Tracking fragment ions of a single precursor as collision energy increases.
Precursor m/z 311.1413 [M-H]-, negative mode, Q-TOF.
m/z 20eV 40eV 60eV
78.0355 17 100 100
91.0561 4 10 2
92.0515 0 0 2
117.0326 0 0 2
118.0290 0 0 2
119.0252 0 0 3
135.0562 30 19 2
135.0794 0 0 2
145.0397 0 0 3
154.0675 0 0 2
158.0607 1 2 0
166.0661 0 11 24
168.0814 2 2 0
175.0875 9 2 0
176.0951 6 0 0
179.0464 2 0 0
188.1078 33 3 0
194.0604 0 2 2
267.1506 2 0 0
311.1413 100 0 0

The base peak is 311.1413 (C18H19N2O3-) when the collision energy is low and 78.0355 (C5H4N-) when it is high.
fragments: 188.1078 C12H14NO-, 135.0562 C7H7N2O-, 78.0355 C5H4N-
formula: C18H20N2O3
smiles: CCC(Cc1ccccc1)N(C)C(=O)c1ccnc(C(=O)O)c1
